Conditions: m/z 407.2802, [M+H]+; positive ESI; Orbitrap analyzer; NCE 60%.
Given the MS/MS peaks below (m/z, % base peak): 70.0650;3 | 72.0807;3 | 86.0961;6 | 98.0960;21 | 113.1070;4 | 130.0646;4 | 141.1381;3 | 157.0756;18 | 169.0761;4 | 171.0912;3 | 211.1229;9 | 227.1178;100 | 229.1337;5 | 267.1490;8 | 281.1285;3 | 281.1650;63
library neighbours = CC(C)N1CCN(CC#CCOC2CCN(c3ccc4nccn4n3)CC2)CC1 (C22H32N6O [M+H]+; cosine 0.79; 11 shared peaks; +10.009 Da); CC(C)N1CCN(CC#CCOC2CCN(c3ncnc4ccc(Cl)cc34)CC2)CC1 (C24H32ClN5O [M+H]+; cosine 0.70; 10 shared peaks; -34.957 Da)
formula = C25H34N4O
precursor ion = C25H35N4O+
fragments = 281.1650 C18H21N2O+, 267.1490 C17H19N2O+, 229.1337 C14H17N2O+, 227.1178 C14H15N2O+, 211.1229 C14H15N2+, 157.0756 C10H9N2+, 98.0960 C6H12N+, 86.0961 C5H12N+
groups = tertiary amine; benzene ring; pyridine; piperidine; piperazine; alkyne
smiles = CC(C)N1CCN(CC#CCOC2CCN(c3ccnc4ccccc34)CC2)CC1
